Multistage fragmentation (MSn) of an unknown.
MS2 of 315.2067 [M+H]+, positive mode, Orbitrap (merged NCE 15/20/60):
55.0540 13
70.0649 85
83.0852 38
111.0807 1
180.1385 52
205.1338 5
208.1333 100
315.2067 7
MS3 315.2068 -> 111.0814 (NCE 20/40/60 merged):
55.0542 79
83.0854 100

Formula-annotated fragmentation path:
C19H27N2O2+ -(C12H16N2O)-> C7H11O+
Question: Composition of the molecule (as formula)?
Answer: C19H26N2O2
Question: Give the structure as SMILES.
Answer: O=C(NCc1ccccc1)C1CCCN1C(=O)C1CCCCC1
